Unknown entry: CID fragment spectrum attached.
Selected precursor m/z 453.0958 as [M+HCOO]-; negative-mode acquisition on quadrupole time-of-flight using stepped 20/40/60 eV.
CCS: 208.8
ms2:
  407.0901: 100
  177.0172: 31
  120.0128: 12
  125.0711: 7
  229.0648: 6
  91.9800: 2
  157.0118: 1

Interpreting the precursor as [M+HCOO]- gives M = 453.0958 - 44.9982, i.e. 408.0976 Da.
Mass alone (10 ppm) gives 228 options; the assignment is C19H21FN2O3S2, error -0.4 ppm, RDBE 10.
Main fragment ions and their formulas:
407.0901 C19H20FN2O3S2-, loss of formic acid from the adduct (CH2O2)
229.0648 C9H13N2O3S-, loss of C11H9FO2S
125.0711 C6H9N2O-, loss of C14H13FO4S2
120.0128 C3H6NO2S-, loss of C17H16FNO3S
Solution: N-[1-cyclopropyl-2-(1,1-dioxo-1lambda6,2-thiazolidin-2-yl)ethyl]-5-(2-fluorophenyl)thiophene-2-carboxamide (C19H21FN2O3S2), SMILES O=C(NC(CN1CCCS1(=O)=O)C1CC1)c1ccc(-c2ccccc2F)s1.
